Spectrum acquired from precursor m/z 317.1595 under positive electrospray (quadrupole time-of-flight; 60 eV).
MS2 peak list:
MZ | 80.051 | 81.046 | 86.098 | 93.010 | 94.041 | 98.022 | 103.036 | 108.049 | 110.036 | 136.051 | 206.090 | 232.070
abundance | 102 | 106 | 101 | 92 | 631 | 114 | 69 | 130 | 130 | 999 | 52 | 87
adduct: [M+H]+
neutral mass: 316.1511
precursor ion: C14H20F3N4O+
formula: C14H19F3N4O
rdbe: 6
smiles: CCN(C(=O)c1cnn2c1NC(C)CC2C(F)(F)F)C1CC1
